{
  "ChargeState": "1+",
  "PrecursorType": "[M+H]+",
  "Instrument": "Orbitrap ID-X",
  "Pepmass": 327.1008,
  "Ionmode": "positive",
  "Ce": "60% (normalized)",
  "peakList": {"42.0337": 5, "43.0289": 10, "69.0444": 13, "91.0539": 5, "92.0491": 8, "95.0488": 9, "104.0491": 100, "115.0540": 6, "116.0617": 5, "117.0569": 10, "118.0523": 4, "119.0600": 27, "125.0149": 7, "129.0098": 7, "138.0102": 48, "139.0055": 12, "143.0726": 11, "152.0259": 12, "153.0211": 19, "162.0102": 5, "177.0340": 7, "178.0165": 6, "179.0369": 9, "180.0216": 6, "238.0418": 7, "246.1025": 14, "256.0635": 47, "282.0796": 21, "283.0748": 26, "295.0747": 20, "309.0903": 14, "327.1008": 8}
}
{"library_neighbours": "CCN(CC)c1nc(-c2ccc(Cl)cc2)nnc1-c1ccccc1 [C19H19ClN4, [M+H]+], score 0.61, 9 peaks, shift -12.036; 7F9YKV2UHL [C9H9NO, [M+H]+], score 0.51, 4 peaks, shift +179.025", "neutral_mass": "326.0934", "candidate_formulas": "C17H15ClN4O (+0.3 ppm), C8H17F3N2O8 (-0.5 ppm), C12H12F2N6O3 (-1.1 ppm), C15H11FN6O2 (+2.4 ppm); 37 CHNOPSFCl formulas within 5 ppm", "formula": "C17H15ClN4O", "diagnostic_ions": "125.0149 = chlorobenzyl", "groups": "alcohol, benzene ring, aryl chloride", "smiles": "OCCNc1nc(-c2ccccc2)nnc1-c1ccc(Cl)cc1"}
